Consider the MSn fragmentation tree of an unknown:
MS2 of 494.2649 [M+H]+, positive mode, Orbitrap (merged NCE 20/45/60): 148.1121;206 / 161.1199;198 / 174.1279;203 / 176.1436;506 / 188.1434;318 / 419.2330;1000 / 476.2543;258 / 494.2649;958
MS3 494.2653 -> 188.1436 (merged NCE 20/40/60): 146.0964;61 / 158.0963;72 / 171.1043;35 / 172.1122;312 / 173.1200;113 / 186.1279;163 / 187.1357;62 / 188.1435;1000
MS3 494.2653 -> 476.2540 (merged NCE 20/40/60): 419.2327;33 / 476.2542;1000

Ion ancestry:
C28H36N3O5+ -(C15H18N2O5)-> C13H18N+
C28H36N3O5+ -(H2O)-> C28H34N3O4+
Q: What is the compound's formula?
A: C28H35N3O5
Q: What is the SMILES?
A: CN1C(=O)C23CC4C1(CN2CCC3(C)O)CC1(C(=O)Nc2c1ccc1c2OC=CC(C)(C)O1)C4(C)C
Q: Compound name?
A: Paraherquamide
Q: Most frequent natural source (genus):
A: Penicillium
